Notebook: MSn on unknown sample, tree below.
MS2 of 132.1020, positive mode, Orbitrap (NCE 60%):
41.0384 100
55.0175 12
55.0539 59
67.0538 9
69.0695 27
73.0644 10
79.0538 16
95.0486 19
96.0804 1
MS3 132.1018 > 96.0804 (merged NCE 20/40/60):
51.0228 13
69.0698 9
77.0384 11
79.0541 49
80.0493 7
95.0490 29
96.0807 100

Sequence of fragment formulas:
C6H14NO2+ -(H4O2)-> C6H10N+
{"adduct": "[M+H]+", "formula": "C6H13NO2", "smiles": "C(N)CCCCC(=O)O", "name": "6-aminohexanoic acid", "main_genus": "Arabidopsis"}
